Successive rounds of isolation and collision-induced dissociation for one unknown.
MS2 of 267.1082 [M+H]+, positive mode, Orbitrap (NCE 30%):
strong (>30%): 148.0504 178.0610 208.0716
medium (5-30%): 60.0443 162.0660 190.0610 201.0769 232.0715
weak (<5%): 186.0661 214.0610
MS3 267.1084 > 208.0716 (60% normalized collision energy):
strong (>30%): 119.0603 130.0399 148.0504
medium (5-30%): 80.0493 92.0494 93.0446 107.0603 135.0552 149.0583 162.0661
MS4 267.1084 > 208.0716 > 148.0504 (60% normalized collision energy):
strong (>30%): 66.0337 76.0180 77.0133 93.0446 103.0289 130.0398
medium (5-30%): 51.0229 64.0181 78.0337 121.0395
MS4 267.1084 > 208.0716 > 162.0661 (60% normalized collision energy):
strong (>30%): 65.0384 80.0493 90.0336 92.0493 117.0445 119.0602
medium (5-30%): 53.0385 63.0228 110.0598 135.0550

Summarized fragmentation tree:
C11H15N4O4+ -(C2H5NO)-> C9H10N3O3+ -(C2H4O2)-> C7H6N3O+
C11H15N4O4+ -(C2H5NO)-> C9H10N3O3+ -(CH2O2)-> C8H8N3O+
Question: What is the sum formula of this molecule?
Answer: C11H14N4O4
Question: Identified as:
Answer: Forodesine
Question: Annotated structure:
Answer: O=c1nc[nH]c2c(C3NC(CO)C(O)C3O)c[nH]c12
